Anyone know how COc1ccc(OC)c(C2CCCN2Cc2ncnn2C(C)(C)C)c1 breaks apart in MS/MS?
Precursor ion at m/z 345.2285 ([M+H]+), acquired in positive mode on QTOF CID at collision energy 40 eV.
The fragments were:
strong (>30%): 151.0760 [C9H11O2+] 191.1074 [C12H15O2+] 220.1340 [C13H18NO2+]
medium (5-30%): 121.0653 [C8H9O+] 123.0810 [C8H11O+] 137.0604 [C8H9O2+] 149.0605 [C9H9O2+] 160.0888 [C9H10N3+] 176.0838 203.1074 [C13H15O2+]
weak (<5%): 91.0549 [C7H7+] 159.0810 [C11H11O+] 161.0604 [C10H9O2+] 163.0761 [C10H11O2+] 205.1104 289.1667 [C15H21N4O2+]
